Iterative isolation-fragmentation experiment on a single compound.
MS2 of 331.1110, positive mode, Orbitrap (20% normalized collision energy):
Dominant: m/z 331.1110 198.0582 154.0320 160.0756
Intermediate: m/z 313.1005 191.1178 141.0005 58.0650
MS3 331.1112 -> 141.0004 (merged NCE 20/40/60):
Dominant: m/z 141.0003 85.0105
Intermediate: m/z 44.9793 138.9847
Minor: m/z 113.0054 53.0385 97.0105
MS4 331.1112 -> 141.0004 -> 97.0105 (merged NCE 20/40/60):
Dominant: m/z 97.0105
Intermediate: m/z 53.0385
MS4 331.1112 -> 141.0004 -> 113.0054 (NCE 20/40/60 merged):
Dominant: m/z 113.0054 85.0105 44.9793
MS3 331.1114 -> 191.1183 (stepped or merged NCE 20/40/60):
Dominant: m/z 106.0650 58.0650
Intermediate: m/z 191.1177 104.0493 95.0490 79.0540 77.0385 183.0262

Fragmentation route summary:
C17H19N2O3S+ -(C11H14N2O)-> C6H5O2S+ -(CO2)-> C5H5S+
C17H19N2O3S+ -(C11H14N2O)-> C6H5O2S+ -(CO)-> C5H5OS+
C17H19N2O3S+ -(C6H4O2S)-> C11H15N2O+
ADDUCT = [M+H]+
FORMULA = C17H18N2O3S
NAME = 3-{[methyl(2-oxo-1-phenylpyrrolidin-3-yl)amino]methyl}thiophene-2-carboxylic acid
SMILES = CN(Cc1ccsc1C(=O)O)C1CCN(c2ccccc2)C1=O
